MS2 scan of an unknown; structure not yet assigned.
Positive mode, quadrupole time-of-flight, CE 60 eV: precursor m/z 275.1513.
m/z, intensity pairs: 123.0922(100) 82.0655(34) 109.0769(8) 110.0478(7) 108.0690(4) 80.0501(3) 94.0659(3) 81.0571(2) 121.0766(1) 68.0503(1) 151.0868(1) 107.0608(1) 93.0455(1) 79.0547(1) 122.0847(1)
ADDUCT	[M+H]+
NEUTRAL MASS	274.1430
PRECURSOR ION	C14H19N4O2+
FRAGMENTS	123.0922 C7H11N2+; 110.0478 C5H6N2O+; 109.0769 C6H9N2+; 108.0690 C6H8N2+; 82.0655 C5H8N+; 80.0501 C5H6N+
FORMULA	C14H18N4O2
RDBE	8
GROUPS	amide, methoxy, pyridine, pyrazole
SMILES	COc1ncccc1NC(=O)Cc1c(C)nn(C)c1C
